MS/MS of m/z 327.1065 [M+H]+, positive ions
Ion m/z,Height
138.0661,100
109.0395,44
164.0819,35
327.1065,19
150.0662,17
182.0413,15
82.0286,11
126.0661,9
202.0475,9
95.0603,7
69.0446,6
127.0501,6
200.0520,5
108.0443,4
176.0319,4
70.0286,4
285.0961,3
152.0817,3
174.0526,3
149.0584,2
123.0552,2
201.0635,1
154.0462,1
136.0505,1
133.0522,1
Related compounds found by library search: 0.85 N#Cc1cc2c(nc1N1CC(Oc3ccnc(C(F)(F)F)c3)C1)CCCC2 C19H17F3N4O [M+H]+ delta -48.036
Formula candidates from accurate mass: C14H13F3N4O2 (+0.5 ppm), C12H24ClN2O2PS (+2.3 ppm), C11H17ClF6N2 (+2.4 ppm), C9H14ClF3N8 (+3.1 ppm), C18H21Cl2F (-3.7 ppm); 33 CHNOPSFCl formulas within 5 ppm
Deduce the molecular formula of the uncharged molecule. C14H13F3N4O2
Write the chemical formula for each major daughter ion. 182.0413 C9H6F2NO+; 164.0819 C8H10N3O+; 150.0662 C7H8N3O+; 138.0661 C6H8N3O+; 109.0395 C5H5N2O+
Groups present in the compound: methoxy, pyridine, pyrimidine, trifluoromethyl
Annotated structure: COc1ccnc(N2CC(Oc3ccnc(C(F)(F)F)c3)C2)n1
Instrument: Orbitrap ID-X
CE: NCE 45
